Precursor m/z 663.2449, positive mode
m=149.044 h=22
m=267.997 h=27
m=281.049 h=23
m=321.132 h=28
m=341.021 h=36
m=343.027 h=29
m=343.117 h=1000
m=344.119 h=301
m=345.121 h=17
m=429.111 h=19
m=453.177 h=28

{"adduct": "[2M+Na]+", "neutral_mass": "320.1273", "formula": "C18H16N4O2", "fragments": "343.117 C18H16N4NaO2+", "smiles": "N#Cc1ccc(CN2CCC(NC(=O)c3ccncc3)C2=O)cc1", "instrument": "Bruker timsTOF Pro 2", "collision_energy": "40 eV"}
